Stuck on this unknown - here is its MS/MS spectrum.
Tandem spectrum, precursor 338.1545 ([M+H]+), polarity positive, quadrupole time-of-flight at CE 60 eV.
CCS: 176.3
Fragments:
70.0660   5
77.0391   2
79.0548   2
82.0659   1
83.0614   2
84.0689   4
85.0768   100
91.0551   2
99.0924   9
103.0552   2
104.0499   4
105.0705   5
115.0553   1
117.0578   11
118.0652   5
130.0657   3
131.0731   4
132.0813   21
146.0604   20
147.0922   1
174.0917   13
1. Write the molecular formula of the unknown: C16H23N3O3S
2. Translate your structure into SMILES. CC(=O)N1CCCc2ccc(S(=O)(=O)N3CCNCC3C)cc21
